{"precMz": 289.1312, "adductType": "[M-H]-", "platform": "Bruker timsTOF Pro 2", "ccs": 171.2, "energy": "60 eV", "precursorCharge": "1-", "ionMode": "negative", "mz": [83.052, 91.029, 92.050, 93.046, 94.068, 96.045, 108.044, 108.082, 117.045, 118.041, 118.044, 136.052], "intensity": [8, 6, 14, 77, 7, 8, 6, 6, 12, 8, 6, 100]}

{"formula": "C14H18N4O3", "smiles": "NC(=O)c1ccc(NC(=O)N2CCOCC3(CC3)C2)cn1", "name": "N-(6-carbamoylpyridin-3-yl)-5-oxa-8-azaspiro[2.6]nonane-8-carboxamide"}
